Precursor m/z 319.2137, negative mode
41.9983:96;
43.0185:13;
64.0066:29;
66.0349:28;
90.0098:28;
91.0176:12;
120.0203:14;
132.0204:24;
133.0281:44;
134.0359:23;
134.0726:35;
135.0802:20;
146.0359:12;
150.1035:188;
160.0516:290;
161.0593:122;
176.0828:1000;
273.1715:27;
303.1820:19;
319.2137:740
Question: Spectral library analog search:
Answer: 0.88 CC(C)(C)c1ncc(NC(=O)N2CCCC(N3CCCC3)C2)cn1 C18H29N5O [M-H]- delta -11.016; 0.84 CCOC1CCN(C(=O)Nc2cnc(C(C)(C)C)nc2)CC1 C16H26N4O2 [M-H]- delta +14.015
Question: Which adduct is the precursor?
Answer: [M-H]-
Question: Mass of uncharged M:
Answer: 320.2212
Question: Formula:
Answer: C17H28N4O2
Question: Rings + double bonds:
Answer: 6
Question: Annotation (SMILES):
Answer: c1nc(C(C)(C)C)ncc1NC(=O)N1CCCC(COCC)C1
Question: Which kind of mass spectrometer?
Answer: Orbitrap ID-X, MSn scans merged into one pseudo-MS2
Question: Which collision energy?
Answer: NCE 20/40/45/60 merged
